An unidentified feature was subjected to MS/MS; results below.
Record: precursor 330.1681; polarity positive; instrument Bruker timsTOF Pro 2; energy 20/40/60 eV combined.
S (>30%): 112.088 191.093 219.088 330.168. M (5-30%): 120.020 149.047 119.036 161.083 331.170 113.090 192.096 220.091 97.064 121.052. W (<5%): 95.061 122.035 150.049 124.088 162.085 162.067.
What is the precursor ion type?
[M+H]+
Exact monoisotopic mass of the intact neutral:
329.1600
What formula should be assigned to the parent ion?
C15H20N7O2+
Give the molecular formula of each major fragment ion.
219.088 C10H11N4O2+; 191.093 C9H11N4O+; 112.088 C5H10N3+
Molecular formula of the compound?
C15H19N7O2
Any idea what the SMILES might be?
Cc1cc(NC(=O)Cn2cnc3c(cnn3C(C)C)c2=O)n(C)n1
